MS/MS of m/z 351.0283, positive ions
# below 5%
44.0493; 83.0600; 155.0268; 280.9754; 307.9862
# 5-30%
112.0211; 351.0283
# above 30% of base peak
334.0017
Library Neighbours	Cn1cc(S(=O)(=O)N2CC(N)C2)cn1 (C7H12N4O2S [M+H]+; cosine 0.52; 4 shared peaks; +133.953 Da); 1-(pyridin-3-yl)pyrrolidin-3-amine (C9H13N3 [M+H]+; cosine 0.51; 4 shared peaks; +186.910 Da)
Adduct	[M+H]+
Candidate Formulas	C9H9Cl2FN8O2 (+0.2 ppm), C10H6F4N6O2S (+0.3 ppm), C12H10ClF3N4OS (-1.6 ppm), C13H15ClO7S (-4.8 ppm), C16H11ClO7 (+4.8 ppm); 75 CHNOPSFCl formulas within 5 ppm
Formula	C12H10ClF3N4OS
Smiles	CC(N)c1ncc(C(=O)Nc2cc(C(F)(F)F)c(Cl)cn2)s1
Instrument	Orbitrap ID-X
Collision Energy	NCE 20
